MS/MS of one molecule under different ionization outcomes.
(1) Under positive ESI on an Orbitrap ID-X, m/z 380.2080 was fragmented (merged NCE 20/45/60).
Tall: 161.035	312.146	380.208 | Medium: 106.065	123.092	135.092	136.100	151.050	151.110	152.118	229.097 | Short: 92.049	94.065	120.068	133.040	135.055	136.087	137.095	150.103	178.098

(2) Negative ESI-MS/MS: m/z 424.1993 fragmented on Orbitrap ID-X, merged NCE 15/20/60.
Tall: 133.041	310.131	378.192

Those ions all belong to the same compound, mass 379.2007 from 380.2080 as [M+H]+, 379.2011 from 424.1993 as [M+HCOO]-.
Formula	C21H25N5O2
Fragments	from the [M+H]+ precursor, 312.146 C16H18N5O2+; 229.097 C13H13N2O2+; 161.035 C8H5N2O2+; 151.110 C8H13N3+; 135.092 C8H11N2+
Smiles	CN(C)c1cc(CNC(=O)c2ccc3c(c2)[nH]c(=O)n3C2CCCC2)ccn1
